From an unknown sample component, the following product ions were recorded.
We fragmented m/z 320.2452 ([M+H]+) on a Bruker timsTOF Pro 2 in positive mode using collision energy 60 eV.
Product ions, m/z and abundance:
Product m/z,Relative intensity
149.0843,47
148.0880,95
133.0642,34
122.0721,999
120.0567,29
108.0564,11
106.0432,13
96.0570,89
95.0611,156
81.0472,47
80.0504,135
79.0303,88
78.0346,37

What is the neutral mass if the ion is [M+H]+? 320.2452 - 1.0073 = 319.2379 Da.
Entry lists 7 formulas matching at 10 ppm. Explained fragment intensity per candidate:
C14H30FN5O2 -1.3 ppm, 98%
C17H29N5O +2.2 ppm, 97%
C15H34N3O2P -2.9 ppm, 79%
C16H34ClN3O -3.5 ppm, 15%
Tied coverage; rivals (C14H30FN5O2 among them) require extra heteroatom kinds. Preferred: C17H29N5O, +2.2 ppm, RDBE 6.
Peak-by-peak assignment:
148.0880 C8H10N3+, loss of C9H20N2O
122.0721 C6H8N3+, loss of C11H22N2O
96.0570 C4H6N3+, loss of C13H24N2O
95.0611 C5H7N2+, loss of C12H23N3O
80.0504 C5H6N+, loss of C12H24N4O
Cleaved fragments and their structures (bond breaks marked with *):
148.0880 *CCN(CC*)c1ncccn1
96.0570 *N(*)c1ncccn1
The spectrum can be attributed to N-[3-methyl-2-(propan-2-yl)butyl]-4-(pyrimidin-2-yl)piperazine-1-carboxamide, C17H29N5O, CC(C)C(CNC(=O)N1CCN(c2ncccn2)CC1)C(C)C.
